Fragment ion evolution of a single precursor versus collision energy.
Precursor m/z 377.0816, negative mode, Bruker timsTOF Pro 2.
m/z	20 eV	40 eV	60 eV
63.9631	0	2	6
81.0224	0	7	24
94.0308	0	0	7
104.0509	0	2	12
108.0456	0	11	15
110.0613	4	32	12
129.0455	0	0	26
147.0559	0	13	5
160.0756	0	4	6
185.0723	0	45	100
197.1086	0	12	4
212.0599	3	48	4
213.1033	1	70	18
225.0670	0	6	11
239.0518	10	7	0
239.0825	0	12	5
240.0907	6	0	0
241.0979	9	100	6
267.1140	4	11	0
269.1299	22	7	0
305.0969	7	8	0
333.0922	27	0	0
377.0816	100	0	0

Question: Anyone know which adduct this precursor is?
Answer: [M-H]-
Question: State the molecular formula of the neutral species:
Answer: C17H18N2O6S
Question: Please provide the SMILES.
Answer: c1(C(=O)NCc2cc(C(=O)O)c(C)o2)ccc(N2CCCS2(=O)=O)cc1
